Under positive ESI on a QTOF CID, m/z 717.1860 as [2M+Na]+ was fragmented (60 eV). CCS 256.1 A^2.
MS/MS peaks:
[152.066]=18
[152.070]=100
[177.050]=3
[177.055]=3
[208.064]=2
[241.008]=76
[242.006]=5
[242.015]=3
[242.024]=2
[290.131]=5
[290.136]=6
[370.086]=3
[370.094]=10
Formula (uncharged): C13H21N3O4S2. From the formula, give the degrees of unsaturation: 5. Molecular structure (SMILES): CCc1cnc(CCNS(=O)(=O)N2CCCC(C(=O)O)C2)s1.
